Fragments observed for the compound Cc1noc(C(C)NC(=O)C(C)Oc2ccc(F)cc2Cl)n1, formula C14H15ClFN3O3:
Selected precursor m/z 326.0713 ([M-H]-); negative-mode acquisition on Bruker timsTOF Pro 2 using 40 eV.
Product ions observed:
{"peakList": {"89.003": 2, "109.010": 12, "144.986": 100}}
Ion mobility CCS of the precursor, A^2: 174.0
